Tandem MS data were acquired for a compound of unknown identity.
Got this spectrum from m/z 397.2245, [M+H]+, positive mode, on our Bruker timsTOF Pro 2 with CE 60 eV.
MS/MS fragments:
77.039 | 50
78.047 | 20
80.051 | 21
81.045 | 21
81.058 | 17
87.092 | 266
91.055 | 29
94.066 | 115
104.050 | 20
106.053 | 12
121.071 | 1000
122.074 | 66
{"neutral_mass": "396.2161", "precursor_ion": "C22H29N4O3+", "diagnostic_ions": "91.055 = benzyl/tropylium, 77.039 = phenyl", "formula": "C22H28N4O3", "rdbe": "11", "smiles": "COc1ccc(CCC(=O)N2CCN(C(=O)C3CCc4[nH]ncc4C3)CC2)cc1"}
